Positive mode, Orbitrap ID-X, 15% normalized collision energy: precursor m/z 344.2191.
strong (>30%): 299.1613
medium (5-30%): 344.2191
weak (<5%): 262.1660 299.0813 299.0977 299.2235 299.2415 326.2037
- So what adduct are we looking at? [M+H]+
- Candidate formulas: C17H33N3S2 (+0.7 ppm), C17H25N7O (-0.7 ppm), C19H28F3NO (-1.4 ppm), C16H29N3O5 (+3.2 ppm), C14H26FN7O2 (-4.0 ppm); 10 CHNOPSFCl formulas within 5 ppm
- Molecular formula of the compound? C17H25N7O
- Identify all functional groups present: amide; tertiary amine; piperidine; imidazole; pyrimidine
- Which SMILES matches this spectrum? CN(C)C(C(=O)N1CCCC(c2ccnc(N)n2)C1)c1cncn1C
